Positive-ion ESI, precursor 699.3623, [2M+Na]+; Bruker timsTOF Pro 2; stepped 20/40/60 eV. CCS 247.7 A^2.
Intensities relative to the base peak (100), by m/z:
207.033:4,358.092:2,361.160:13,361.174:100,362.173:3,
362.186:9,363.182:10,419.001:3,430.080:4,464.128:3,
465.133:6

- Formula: C18H22N6O
